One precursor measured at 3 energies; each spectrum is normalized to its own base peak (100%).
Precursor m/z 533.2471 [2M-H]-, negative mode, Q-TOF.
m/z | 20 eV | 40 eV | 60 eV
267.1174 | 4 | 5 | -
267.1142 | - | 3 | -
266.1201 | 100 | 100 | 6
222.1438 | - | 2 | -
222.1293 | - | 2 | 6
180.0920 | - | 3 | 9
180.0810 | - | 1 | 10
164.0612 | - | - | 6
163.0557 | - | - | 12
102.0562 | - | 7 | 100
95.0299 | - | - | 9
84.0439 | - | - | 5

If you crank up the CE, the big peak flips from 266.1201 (C14H17FNO3-) to 102.0562 (C4H8NO2-).
- Exercise: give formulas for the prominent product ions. 266.1201 C14H17FNO3-; 102.0562 C4H8NO2-
- Which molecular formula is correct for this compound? C14H18FNO3
- SMILES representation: CC(CC(=O)NCCCC(=O)O)c1ccc(F)cc1
